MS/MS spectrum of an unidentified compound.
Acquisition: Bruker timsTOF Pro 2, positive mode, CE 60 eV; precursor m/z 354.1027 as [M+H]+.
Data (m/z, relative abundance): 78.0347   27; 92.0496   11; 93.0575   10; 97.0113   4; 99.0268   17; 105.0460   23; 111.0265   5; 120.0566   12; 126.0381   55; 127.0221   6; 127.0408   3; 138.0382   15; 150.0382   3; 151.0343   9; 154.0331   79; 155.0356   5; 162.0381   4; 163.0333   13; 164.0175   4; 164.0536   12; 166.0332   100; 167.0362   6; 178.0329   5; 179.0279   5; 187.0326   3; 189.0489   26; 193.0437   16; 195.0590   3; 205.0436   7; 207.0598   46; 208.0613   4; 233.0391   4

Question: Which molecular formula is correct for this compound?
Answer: C17H15N5O2S
Question: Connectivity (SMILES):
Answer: Cc1sc2[nH]c(CCc3nc(-c4ccccn4)no3)nc(=O)c2c1C
Question: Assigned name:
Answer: 5,6-dimethyl-2-{2-[3-(pyridin-2-yl)-1,2,4-oxadiazol-5-yl]ethyl}-1H,4H-thieno[2,3-d]pyrimidin-4-one
